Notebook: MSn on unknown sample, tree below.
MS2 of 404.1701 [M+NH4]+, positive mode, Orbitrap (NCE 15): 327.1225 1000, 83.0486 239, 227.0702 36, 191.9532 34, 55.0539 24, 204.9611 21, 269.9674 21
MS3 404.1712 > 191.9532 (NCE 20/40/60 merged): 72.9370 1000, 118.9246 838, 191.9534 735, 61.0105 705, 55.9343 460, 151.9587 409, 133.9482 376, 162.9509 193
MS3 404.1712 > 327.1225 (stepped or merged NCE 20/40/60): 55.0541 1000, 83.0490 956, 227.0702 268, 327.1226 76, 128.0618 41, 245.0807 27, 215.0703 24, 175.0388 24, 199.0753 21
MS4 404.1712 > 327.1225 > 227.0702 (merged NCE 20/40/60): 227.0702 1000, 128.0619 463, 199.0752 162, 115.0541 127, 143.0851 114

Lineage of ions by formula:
C21H26NO7+ -(C2H7NO2)-> C19H19O5+ -(C5H8O2)-> C14H11O3+
Formula	C21H22O7
Smiles	CC=C(C)C(=O)OC1C(OC(C)=O)c2c(ccc3ccc(=O)oc23)OC1(C)C
Name	DL-Praeruptorin A
